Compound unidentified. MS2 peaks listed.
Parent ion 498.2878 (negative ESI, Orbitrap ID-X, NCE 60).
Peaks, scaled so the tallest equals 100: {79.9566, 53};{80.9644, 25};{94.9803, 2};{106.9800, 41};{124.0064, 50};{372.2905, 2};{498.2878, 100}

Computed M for [M-H]-: 498.2878 + 1.0073 = 499.2951
formula_candidates=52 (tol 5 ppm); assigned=C26H45NO6S; error=-3.4 ppm; rdbe=5
Identify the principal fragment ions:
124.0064 C2H6NO3S-, loss of C24H38O3; taurine
106.9800 C2H3O3S-, loss of C24H41NO3
80.9644 HO3S-, loss of C26H43NO3
79.9566 O3S-, loss of C26H44NO3; SO3 radical anion
Putative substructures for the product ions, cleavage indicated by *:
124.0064 *NCCS(=O)(=O)O
106.9800 *CCS(=O)(=O)O
80.9644 *S(=O)(=O)O
79.9566 *S(=O)(=O)O
Assigned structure CC(CCC(=O)NCCS(=O)(=O)O)C1CCC2C3C(O)CC4CC(O)CCC4(C)C3CCC12C; molecular formula C26H45NO6S.
Classification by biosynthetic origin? Terpenoids > Steroids > Cholane steroids
Typical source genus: Homo
